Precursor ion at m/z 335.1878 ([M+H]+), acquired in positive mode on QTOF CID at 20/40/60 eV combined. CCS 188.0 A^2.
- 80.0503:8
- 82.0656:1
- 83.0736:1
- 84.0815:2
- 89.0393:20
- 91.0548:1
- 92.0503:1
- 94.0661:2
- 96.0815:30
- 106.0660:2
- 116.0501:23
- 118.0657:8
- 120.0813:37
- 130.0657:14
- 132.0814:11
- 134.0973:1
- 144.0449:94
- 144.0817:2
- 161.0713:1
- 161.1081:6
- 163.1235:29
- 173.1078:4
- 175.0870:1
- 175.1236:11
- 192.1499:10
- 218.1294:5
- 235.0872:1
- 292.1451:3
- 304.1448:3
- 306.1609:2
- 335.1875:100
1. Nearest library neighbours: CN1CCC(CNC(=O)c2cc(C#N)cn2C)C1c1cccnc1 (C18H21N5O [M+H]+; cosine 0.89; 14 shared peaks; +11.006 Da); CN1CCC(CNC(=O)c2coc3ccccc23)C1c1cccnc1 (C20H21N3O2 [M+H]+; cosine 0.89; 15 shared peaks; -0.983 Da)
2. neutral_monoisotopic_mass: 334.1794
3. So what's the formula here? C20H22N4O
4. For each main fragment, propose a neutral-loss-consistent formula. 175.1236 C11H15N2+, 163.1235 C10H15N2+, 144.0449 C9H6NO+, 130.0657 C9H8N+, 120.0813 C8H10N+, 116.0501 C8H6N+, 96.0815 C6H10N+, 89.0393 C7H5+
5. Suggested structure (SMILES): CN1CCC(CNC(=O)c2cc3ccccc3[nH]2)C1c1cccnc1
